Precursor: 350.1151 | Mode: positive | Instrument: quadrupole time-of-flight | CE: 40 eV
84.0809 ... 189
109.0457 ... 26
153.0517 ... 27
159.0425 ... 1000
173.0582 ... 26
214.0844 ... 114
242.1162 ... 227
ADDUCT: [M+NH4]+
CANDIDATE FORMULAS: C12H9F5N6 (+1.2 ppm), C10H21ClN2O6S (+1.2 ppm), C14H15F3N2O2S (+1.9 ppm), C14H10F2N6O2 (-6.2 ppm), C9H14Cl2N10 (+9.9 ppm); 91 CHNOPSFCl formulas within 10 ppm
FORMULA: C14H15F3N2O2S
GROUPS: nitrile; sulfonamide; benzene ring; trifluoromethyl
SMILES: C(c1ccccc1C(F)(F)F)S(=O)(=O)N(C)C1(C#N)CCC1
